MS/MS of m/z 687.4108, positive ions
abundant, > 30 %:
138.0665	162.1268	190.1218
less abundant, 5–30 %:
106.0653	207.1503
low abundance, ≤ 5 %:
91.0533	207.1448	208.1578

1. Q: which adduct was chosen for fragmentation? [2M+H]+
2. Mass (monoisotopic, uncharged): 343.2008
3. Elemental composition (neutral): C18H25N5O2
4. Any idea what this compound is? 2-{[(1,3-dimethyl-1H-pyrazol-5-yl)carbamoyl]amino}-N,N-diethyl-2-phenylacetamide
5. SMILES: CCN(CC)C(=O)C(NC(=O)Nc1cc(C)nn1C)c1ccccc1
6. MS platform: Bruker timsTOF Pro 2
7. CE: 60 eV
